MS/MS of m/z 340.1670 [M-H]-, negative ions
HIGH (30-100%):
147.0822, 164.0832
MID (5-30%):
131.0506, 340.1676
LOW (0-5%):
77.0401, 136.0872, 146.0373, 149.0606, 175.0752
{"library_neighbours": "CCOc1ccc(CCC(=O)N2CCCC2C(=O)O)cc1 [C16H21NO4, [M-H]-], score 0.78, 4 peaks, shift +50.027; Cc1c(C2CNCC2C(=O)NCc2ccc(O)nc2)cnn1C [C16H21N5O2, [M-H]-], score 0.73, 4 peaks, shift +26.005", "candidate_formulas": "C10H25FN7O3P (+0.7 ppm), C19H23N3O3 (+1.0 ppm), C16H30ClF2NS (-3.7 ppm), C19H23F4N (-7.0 ppm); 42 CHNOPSFCl formulas within 10 ppm", "formula": "C19H23N3O3", "fragments": "164.0832 C8H10N3O-, 147.0822 C10H11O-, 131.0506 C9H7O-", "smiles": "c1cccc(CCC(C)(O)C(=O)N2CCc3nn(C)c(=O)cc3C2)c1", "instrument": "Bruker timsTOF Pro 2", "collision_energy": "stepped 20/40/60 eV", "ccs": "183.7"}
